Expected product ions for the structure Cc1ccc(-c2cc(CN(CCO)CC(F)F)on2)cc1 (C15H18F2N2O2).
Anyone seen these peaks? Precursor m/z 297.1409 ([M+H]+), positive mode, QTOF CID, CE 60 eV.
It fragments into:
ABUNDANT:
91.055
LESS ABUNDANT:
115.055, 94.047, 74.041, 119.050, 141.071, 65.040, 118.066, 127.055, 138.073
LOW ABUNDANCE:
144.081, 117.070, 143.073, 108.063, 116.050, 142.066
Collision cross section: 172.8
